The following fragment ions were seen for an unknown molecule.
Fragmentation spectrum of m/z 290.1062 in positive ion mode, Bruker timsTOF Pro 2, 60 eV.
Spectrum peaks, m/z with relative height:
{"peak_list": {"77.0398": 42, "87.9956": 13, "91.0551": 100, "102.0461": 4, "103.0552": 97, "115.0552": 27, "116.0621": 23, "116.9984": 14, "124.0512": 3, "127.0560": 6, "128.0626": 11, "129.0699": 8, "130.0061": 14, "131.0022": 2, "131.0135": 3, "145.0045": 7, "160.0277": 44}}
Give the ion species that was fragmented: [M+H]+
Formula: C15H16ClN3O
Any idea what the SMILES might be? Cn1ncc(NCC2(c3ccccc3)CC2)c(Cl)c1=O
